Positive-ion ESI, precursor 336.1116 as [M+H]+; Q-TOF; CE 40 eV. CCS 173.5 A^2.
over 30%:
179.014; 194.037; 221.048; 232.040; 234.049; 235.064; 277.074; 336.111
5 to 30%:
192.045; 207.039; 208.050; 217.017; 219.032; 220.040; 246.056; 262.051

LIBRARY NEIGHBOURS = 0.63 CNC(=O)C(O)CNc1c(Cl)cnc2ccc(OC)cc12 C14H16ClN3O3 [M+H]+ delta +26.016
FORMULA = C16H18ClN3O3
FRAGMENTS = 277.074 C14H14ClN2O2+, 235.064 C12H12ClN2O+, 221.048 C11H10ClN2O+, 219.032 C11H8ClN2O+, 217.017 C11H6ClN2O+, 194.037 C10H9ClNO+
RDBE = 9
SMILES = CNC(=O)C1CN(c2c(Cl)cnc3ccc(OC)cc23)CCO1
